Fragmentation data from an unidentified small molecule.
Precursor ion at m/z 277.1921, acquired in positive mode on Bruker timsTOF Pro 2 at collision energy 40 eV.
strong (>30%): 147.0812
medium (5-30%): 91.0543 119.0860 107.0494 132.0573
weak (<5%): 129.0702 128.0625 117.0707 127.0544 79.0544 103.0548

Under [M+H]+, neutral M equals 277.1921 - 1.0073 = 276.1848 Da.
There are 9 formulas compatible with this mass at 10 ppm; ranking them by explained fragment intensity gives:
C16H24N2O2 +3.8 ppm, 99%
C9H21FN8O +9.4 ppm, 75%
C11H25ClN6 +6.9 ppm, 72%
C16H24N2O2 is favoured by the fragmentation data (+3.8 ppm; RDBE 6).
Identify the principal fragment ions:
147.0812 C10H11O+, loss of C6H14N2O
132.0573 C9H8O+, loss of C7H17N2O
129.0702 C10H9+, loss of C6H16N2O2
128.0625 C10H8+, loss of C6H17N2O2
119.0860 C9H11+, loss of C7H14N2O2
117.0707 C9H9+, loss of C7H16N2O2
107.0494 C7H7O+, loss of C9H18N2O; hydroxybenzyl
91.0543 C7H7+, loss of C9H18N2O2; benzyl/tropylium
Cleaved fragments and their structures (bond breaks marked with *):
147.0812 *CCc1ccc2c(c1)CCO2
132.0573 *Cc1ccc2c(c1)CCO2
The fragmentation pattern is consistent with C1CNC(CCO)CN1CCc1ccc2c(c1)CCO2, formula C16H24N2O2.
